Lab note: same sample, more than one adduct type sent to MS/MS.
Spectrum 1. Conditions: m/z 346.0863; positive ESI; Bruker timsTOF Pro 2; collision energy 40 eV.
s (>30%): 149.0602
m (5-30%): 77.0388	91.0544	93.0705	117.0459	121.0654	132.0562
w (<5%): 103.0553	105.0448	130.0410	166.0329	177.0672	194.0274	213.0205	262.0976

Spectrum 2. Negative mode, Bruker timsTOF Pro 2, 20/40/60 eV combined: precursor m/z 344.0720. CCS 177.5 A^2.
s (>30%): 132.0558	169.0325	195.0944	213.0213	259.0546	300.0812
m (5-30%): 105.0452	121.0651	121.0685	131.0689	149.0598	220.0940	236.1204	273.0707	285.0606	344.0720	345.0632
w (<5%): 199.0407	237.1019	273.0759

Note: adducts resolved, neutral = 345.0790 from 346.0863 as [M+H]+; 345.0793 from 344.0720 as [M-H]-.
- Determine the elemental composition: C16H15N3O4S
- Assigned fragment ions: from the [M+H]+ precursor, 149.0602 C9H9O2+; 121.0654 C8H9O+; 93.0705 C7H9+; 91.0544 C7H7+; 77.0388 C6H5+
- SMILES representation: Cc1cc(S(=O)(=O)NCc2ccc(C#N)cn2)cc(C(=O)O)c1C
- Name: 5-{[(5-cyanopyridin-2-yl)methyl]sulfamoyl}-2,3-dimethylbenzoic acid
